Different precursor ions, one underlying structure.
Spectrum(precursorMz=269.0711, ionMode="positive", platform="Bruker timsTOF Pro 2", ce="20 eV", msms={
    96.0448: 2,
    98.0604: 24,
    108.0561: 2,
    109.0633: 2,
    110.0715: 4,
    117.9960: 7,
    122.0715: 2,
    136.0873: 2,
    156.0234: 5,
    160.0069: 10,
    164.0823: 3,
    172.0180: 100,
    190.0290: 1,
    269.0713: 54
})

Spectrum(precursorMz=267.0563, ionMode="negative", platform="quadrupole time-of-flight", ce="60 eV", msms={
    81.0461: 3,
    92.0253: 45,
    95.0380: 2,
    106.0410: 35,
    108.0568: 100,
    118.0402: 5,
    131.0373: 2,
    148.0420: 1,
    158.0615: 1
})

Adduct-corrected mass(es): 268.0638 from 269.0711 as [M+H]+, 268.0636 from 267.0563 as [M-H]-.
{"formula": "C10H12N4O3S", "fragments": "from the [M-H]- precursor, 108.0568 C5H6N3-; 106.0410 C5H4N3-; 92.0253 C4H2N3-; 81.0461 C4H5N2-", "name": "3,5-dimethyl-N-(4-methylpyrimidin-2-yl)-1,2-oxazole-4-sulfonamide", "smiles": "Cc1ccnc(NS(=O)(=O)c2c(C)noc2C)n1"}
